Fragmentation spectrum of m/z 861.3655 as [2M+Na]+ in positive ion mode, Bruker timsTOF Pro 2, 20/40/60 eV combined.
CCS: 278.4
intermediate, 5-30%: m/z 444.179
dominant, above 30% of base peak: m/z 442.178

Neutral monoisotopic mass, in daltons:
419.1879
Write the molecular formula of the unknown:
C21H29N3O4S
